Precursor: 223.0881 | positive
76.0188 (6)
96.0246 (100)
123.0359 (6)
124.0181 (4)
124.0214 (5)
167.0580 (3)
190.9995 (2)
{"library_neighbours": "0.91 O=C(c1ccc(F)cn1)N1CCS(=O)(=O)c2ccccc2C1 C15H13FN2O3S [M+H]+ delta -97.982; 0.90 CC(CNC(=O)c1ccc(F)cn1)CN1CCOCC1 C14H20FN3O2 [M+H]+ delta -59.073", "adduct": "[M+H-CH3OH]+", "formula": "C12H15FN2O3", "groups": "amide, methoxy, pyridine, morpholine, aryl fluoride", "smiles": "COCC1CN(C(=O)c2ccc(F)cn2)CCO1", "instrument": "Bruker timsTOF Pro 2", "collision_energy": "40 eV", "ccs": "140.3"}
